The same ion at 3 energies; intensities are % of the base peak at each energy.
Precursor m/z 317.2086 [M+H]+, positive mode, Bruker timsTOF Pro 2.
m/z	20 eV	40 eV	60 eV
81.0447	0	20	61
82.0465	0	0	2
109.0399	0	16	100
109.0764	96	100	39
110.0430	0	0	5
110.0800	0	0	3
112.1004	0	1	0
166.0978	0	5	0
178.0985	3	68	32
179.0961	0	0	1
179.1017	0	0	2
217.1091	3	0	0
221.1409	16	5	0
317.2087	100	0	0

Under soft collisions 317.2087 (C16H25N6O+) leads; under hard collisions 109.0399 (C5H5N2O+) leads.
{"fragments": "221.1409 C11H17N4O+, 178.0985 C9H12N3O+, 109.0764 C6H9N2+, 109.0399 C5H5N2O+, 81.0447 C4H5N2+", "formula": "C16H24N6O", "smiles": "CCn1ccnc1CN1CCCN(C(=O)c2ccnn2C)CC1"}
